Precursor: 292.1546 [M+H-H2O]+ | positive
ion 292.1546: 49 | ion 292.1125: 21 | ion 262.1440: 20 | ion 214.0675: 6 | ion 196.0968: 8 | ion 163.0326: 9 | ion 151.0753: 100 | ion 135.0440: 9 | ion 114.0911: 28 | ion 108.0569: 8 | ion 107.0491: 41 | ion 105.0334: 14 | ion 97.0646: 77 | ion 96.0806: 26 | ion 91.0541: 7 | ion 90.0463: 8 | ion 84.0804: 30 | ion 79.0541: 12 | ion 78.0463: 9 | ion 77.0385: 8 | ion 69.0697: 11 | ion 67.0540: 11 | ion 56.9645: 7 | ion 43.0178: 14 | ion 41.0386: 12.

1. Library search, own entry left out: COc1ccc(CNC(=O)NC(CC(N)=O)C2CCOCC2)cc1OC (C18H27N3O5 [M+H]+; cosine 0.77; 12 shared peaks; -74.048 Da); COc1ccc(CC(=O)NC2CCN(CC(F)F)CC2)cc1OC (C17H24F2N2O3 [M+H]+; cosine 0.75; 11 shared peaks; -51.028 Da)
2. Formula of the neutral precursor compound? C16H23NO5
3. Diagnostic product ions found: 107.0491 = hydroxybenzyl
4. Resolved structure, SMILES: COc1ccc(CC(=O)NCC2(O)CCOCC2)cc1OC
5. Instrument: Orbitrap ID-X, MSn scans merged into one pseudo-MS2
6. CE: stepped or merged NCE 20/30/40/60
